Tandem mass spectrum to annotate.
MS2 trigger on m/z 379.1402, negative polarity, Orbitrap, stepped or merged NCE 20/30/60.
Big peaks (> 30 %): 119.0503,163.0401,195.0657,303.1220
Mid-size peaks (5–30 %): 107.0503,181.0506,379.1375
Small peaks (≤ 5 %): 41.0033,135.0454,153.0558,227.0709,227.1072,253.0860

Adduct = [M-H]-
Formula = C19H24O8
Smiles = O(c1c(C)c(O)cc(C)c1C(=O)OC)C1C(=O)C(C)=C(O)C(O)C1(C)OC
Name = methyl 2-(4,5-dihydroxy-6-methoxy-3,6-dimethyl-2-oxocyclohex-3-en-1-yl)oxy-4-hydroxy-3,6-dimethylbenzoate
Reported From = Penicillium roseopurpureum
